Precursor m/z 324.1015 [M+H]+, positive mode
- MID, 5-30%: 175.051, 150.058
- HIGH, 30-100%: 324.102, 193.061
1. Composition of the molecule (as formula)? C14H17N3O4S
2. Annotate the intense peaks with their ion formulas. 175.051 C9H7N2O2+, 150.058 C5H12NO2S+
3. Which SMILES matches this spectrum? Cc1ccc(-c2cc(C(=O)N3CCC(S(C)(=O)=O)C3)n[nH]2)o1
4. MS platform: Orbitrap ID-X
5. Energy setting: 20% (normalized)
